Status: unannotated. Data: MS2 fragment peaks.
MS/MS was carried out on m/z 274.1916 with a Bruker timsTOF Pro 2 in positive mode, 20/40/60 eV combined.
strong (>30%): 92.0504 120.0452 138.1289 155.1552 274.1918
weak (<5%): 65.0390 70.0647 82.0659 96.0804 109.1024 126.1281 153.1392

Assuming [M+H]+, what neutral mass results? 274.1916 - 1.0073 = 273.1843 Da.
At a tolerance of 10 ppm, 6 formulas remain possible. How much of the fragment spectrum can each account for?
C16H23N3O +0.8 ppm, 100%
C13H24FN3O2 -3.4 ppm, 66%
C14H28NO2P -5.3 ppm, 26%
C9H20FN9 +6.4 ppm, 79%
Assigning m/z 120.0452 as C7H6NO+ works for C16H23N3O; the same peak has no subformula in C9H20FN9.
Formula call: C16H23N3O | +0.8 ppm | RDBE 7
The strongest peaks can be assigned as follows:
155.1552 C9H19N2+, loss of C7H5NO
153.1392 C9H17N2+, loss of C7H7NO
138.1289 C9H16N+, loss of C7H8N2O
120.0452 C7H6NO+, loss of C9H18N2
92.0504 C6H6N+, loss of C10H18N2O
82.0659 C5H8N+, loss of C11H16N2O
65.0390 C5H5+, loss of C11H19N3O
Pieces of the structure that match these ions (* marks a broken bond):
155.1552 *N1CCC(C2CCNC2)CC1
153.1392 *N1CCC(C2CCNC2)CC1
138.1289 *CCC(CC*)C1CCNC1
120.0452 *C(=O)Cc1cccnc1
We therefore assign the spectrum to O=C(Cc1cccnc1)N1CCC(C2CCNC2)CC1, a compound of formula C16H23N3O.
